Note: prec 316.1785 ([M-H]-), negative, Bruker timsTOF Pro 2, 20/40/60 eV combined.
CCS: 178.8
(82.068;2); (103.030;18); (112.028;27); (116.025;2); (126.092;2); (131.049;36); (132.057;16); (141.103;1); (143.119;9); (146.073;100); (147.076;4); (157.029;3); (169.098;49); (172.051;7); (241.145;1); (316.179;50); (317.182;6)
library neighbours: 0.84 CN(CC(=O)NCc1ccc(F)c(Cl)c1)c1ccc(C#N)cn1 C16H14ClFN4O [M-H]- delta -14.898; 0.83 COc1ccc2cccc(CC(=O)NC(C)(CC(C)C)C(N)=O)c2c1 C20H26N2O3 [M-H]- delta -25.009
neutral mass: 317.1852
candidate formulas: C16H23N5O2 (+1.9 ppm), C11H24ClN9 (+4.6 ppm), C11H21F2N9 (-9.5 ppm); 15 CHNOPSFCl formulas within 10 ppm
formula: C16H23N5O2
fragments: 169.098 C8H13N2O2-; 146.073 C8H8N3-; 103.030 C6H3N2-
smiles: C(#N)c1ccc(N(C)CC(=O)NC(CC(C)C)C(=O)NC)nc1
